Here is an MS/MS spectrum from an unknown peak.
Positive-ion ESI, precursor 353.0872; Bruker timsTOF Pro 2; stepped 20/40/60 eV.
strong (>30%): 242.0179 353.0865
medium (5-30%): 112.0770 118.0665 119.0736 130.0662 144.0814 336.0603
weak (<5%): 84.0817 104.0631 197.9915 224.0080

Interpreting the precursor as [M+H]+ gives M = 353.0872 - 1.0073, i.e. 352.0799 Da.
Allowing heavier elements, C16H21BrN2O2 fits at +3.6 ppm (RDBE 7).
Main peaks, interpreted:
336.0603 C16H19BrNO2+, loss of ammonia (H3N)
242.0179 C10H13BrNO+, loss of C6H9NO
144.0814 C10H10N+, loss of C6H12BrNO2
130.0662 C9H8N+, loss of C7H14BrNO2
112.0770 C6H10NO+, loss of C10H12BrNO
Spectrum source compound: NC1CCCC1C(=O)N1CCOC(c2ccccc2Br)C1, C16H21BrN2O2.
